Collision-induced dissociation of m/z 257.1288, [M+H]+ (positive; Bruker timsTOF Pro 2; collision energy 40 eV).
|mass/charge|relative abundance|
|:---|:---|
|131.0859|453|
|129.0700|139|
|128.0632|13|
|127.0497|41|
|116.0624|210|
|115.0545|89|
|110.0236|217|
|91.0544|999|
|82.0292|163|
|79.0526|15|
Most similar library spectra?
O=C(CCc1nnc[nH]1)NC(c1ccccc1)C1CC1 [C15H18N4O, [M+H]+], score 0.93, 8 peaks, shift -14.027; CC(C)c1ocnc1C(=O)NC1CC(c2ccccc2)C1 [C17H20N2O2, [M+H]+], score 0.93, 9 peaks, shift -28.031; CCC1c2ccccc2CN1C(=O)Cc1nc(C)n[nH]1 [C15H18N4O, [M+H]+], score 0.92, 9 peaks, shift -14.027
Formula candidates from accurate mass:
C15H16N2O2 (+1.4 ppm), C12H17FN2O3 (-3.1 ppm), C14H21ClO2 (-5.8 ppm), C9H21ClN2O4 (+9.9 ppm); 19 CHNOPSFCl formulas within 10 ppm
Based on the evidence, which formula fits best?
C15H16N2O2
Structural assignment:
Cc1cc(C(=O)NC(c2ccccc2)C2CC2)on1
